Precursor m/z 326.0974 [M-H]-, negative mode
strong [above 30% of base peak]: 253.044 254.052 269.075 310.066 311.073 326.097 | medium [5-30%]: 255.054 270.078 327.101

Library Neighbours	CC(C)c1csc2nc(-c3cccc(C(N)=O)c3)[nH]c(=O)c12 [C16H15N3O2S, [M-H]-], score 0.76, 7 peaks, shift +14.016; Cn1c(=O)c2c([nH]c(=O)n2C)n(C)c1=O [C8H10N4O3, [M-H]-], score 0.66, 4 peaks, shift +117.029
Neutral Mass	327.1041
Candidate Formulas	C9H19ClFN7OS (+0.7 ppm), C17H17N3O2S (+1.6 ppm), C14H16ClF2N5 (-4.7 ppm), C9H15F6N3O3 (+8.9 ppm); 56 CHNOPSFCl formulas within 10 ppm
Formula	C17H17N3O2S
Fragments	311.073 C16H13N3O2S-; 310.066 C16H12N3O2S-; 269.075 C15H13N2OS-; 254.052 C14H10N2OS-; 253.044 C14H9N2OS-
Smiles	CCc1c(C)sc2nc(-c3cccc(C(=O)NC)c3)[nH]c(=O)c12
Name	3-{5-ethyl-6-methyl-4-oxo-3H,4H-thieno[2,3-d]pyrimidin-2-yl}-N-methylbenzamide
Instrument	Bruker timsTOF Pro 2
Collision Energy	40 eV
Ccs	184.9
